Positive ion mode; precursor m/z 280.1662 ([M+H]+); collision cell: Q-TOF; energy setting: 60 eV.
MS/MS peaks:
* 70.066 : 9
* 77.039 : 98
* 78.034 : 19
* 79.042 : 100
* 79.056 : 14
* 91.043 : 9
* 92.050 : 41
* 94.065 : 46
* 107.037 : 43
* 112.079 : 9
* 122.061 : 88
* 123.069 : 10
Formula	C14H21N3O3
Fragments	122.061 C7H8NO+, 79.042 C5H5N+, 77.039 C6H5+
Smiles	COc1cccc(CN2CCOC(CNC(C)=O)C2)n1
